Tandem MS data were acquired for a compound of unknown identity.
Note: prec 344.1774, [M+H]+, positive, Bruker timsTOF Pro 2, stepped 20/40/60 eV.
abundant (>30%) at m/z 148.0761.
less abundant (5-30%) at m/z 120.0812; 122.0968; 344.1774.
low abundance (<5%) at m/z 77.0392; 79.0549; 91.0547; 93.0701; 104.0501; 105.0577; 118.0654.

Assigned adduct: [M+H]+. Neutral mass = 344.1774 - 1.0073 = 343.1701 Da.
Mass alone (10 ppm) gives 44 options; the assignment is C19H22FN3O2, error +1.5 ppm, RDBE 10.
Assign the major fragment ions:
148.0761 C9H10NO+, loss of C10H13FN2O
122.0968 C8H12N+, loss of C11H11FN2O2
120.0812 C8H10N+, loss of C11H13FN2O2
105.0577 C7H7N+, loss of C12H16FN2O2
91.0547 C7H7+, loss of C12H16FN3O2
Substructures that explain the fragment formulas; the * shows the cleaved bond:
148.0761 *C(=O)c1ccc(N(C)C)cc1
122.0968 *c1ccc(N(C)C)cc1
120.0812 *c1ccc(N(C)C)cc1
Final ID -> CN(C)c1ccc(C(=O)Nc2cc(F)cc(N3CCOCC3)c2)cc1 | C19H22FN3O2
